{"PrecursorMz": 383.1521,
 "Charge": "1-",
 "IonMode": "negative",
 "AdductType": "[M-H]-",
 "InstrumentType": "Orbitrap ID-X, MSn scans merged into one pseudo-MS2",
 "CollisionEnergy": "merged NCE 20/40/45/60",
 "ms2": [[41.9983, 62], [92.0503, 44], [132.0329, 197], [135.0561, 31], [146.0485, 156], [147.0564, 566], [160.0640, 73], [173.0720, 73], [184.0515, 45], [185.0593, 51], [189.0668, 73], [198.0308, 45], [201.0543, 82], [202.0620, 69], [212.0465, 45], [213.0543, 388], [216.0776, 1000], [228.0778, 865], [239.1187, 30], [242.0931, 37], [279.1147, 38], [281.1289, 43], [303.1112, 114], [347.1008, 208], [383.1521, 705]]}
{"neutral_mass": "384.1598", "formula": "C20H21FN4O3", "rdbe": "12", "smiles": "COc1cc(F)ccc1N1CCN(C(=O)c2ccc3[nH]c(=O)n(C)c3c2)CC1"}
